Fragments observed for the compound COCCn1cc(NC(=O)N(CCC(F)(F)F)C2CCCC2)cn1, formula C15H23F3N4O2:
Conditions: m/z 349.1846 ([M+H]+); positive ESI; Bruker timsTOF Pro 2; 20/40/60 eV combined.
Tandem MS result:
81.045  6 / 93.045  2 / 108.056  2 / 109.040  7 / 110.037  2 / 114.053  3 / 136.051  33 / 168.077  100 / 182.116  7 / 349.186  39
CCS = 185.4
